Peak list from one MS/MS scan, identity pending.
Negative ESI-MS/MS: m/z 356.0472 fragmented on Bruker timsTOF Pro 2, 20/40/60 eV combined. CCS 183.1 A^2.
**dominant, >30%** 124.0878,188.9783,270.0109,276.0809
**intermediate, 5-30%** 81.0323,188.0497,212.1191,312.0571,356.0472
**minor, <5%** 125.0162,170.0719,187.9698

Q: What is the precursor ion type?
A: [M-H]-
Q: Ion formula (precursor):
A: C14H15ClN3O4S-
Q: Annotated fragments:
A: 276.0809 C13H14N3O2S-; 270.0109 C10H9ClN3O2S-; 188.9783 C7H6ClO2S-
Q: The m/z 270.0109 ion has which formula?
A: C10H9ClN3O2S-
Q: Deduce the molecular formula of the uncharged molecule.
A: C14H16ClN3O4S
Q: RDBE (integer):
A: 8
Q: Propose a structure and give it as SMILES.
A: Cc1c(Cl)cc(S(=O)(=O)Nc2ccn(C(C)C)n2)cc1C(=O)O
Q: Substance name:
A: 3-chloro-2-methyl-5-{[1-(propan-2-yl)-1H-pyrazol-3-yl]sulfamoyl}benzoic acid
